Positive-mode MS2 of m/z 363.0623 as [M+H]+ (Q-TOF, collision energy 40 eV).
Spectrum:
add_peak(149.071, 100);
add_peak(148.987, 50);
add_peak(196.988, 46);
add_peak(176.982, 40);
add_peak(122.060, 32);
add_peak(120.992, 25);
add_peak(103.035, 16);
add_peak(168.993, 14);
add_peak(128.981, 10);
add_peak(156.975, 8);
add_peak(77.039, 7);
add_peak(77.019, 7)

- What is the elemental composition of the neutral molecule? C14H13F3N2O4S
- Proposed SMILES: COc1ccc(-c2noc(C3CS(=O)(=O)CC3C(F)(F)F)n2)cc1
